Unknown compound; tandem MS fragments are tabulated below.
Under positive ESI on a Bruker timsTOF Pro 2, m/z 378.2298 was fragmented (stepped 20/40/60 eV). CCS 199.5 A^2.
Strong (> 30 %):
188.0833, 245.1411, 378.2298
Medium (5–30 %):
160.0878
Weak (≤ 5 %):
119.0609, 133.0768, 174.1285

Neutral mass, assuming [M+H]+: 378.2298 - 1.0073 = 377.2225 Da.
There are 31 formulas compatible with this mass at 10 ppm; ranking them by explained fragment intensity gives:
C19H28FN5O2 -0.5 ppm, 100%
C20H32N3O2P -1.8 ppm, 100%
C22H27N5O +2.6 ppm, 100%
Fragment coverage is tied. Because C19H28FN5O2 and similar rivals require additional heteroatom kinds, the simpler C22H27N5O is chosen (+2.6 ppm; RDBE 12).
Identify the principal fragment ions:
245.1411 C13H17N4O+, loss of C9H11N
188.0833 C10H10N3O+, loss of C12H18N2
160.0878 C9H10N3+, loss of C13H18N2O
The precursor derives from 1,3,6-trimethyl-N-[2-(1,2,3,4-tetrahydroisoquinolin-2-yl)propyl]-1H-pyrazolo[3,4-b]pyridine-5-carboxamide (C22H27N5O), SMILES CC(CNC(=O)c1cc2c(C)nn(C)c2nc1C)N1CCc2ccccc2C1.
